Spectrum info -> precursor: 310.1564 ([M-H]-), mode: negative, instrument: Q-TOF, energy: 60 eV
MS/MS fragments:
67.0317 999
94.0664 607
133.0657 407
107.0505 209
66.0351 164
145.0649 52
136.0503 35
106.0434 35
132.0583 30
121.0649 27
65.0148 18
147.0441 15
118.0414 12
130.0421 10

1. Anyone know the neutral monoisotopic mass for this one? 311.1634
2. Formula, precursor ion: C18H20N3O2-
3. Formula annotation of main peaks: 145.0649 C10H9O-, 133.0657 C9H9O-, 107.0505 C7H7O-, 67.0317 C3H3N2-, 66.0351 C4H4N-
4. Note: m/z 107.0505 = C7H7O-
5. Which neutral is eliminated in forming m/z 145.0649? C8H11N3O
6. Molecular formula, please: C18H21N3O2
7. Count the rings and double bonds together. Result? 10
8. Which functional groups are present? amide; benzene ring; pyrazole
9. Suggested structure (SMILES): Cc1cccc2c1OCC(NC(=O)c1ccnn1C1CCC1)C2
